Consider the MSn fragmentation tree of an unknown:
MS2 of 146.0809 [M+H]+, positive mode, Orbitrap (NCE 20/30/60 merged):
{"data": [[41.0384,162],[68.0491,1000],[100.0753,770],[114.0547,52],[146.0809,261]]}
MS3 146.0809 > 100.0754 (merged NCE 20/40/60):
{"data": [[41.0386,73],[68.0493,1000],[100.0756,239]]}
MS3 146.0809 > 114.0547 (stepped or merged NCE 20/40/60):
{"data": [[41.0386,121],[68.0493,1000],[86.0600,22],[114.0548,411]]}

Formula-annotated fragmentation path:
C6H12NO3+ -(CH2O2)-> C5H10NO+
C6H12NO3+ -(CH4O)-> C5H8NO2+
MolecularFormula: C6H11NO3. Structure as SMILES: C(=O)(O)C1CC(OC)CN1. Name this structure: (2s,4r)-4-methoxyproline.
